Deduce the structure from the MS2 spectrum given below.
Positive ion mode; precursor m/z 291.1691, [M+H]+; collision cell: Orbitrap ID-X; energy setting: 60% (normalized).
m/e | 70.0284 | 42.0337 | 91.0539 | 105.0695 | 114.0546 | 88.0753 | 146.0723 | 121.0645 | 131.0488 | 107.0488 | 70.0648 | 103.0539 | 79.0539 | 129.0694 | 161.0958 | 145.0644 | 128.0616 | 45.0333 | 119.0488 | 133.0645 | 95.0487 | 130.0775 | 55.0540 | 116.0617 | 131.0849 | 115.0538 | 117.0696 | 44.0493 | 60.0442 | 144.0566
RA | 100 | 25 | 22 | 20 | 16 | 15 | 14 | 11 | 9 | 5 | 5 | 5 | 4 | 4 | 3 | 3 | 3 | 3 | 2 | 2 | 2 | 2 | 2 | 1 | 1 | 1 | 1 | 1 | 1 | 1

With [M+H]+ as the ion type, we get M = 291.1691 - 1.0073 = 290.1618.
Got 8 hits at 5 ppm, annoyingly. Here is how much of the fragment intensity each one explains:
C10H23N6O2P -0.6 ppm, 88%
C9H19FN8O2 +1.1 ppm, 93%
C16H22N2O3 -4.2 ppm, 100%
Assigned: C16H22N2O3; ppm error -4.2; rings + double bonds 7.
Diagnostic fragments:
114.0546 C5H8NO2+, loss of C11H15NO
105.0695 C8H9+, loss of C8H14N2O3
91.0539 C7H7+, loss of C9H16N2O3
70.0284 C3H4NO+, loss of C13H19NO2
42.0337 C2H4N+, loss of C14H19NO3
Bond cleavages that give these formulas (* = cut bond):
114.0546 *C(=O)N1CCOCC1
These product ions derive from c1ccc(OC)c(C2(CNC(=O)N3CCOCC3)CC2)c1, molecular formula C16H22N2O3.
